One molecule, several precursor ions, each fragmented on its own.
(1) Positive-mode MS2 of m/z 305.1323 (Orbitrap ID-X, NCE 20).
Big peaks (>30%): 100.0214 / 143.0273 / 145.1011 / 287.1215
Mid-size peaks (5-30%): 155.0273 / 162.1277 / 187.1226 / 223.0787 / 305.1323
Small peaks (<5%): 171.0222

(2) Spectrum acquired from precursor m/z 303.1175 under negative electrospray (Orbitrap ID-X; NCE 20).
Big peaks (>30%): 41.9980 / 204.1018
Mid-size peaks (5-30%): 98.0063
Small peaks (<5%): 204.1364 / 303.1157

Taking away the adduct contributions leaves 304.1250 from 305.1323 as [M+H]+, 304.1248 from 303.1175 as [M-H]-.
1. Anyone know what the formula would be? C16H20N2O2S
2. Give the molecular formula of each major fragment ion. from the [M+H]+ precursor, 287.1215 C16H19N2OS+, 162.1277 C11H16N+, 145.1011 C11H13+, 143.0273 C5H7N2OS+, 100.0214 C4H6NS+
3. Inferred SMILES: C(=O)(NCC(C)(O)CCc1ccccc1)Nc1cccs1
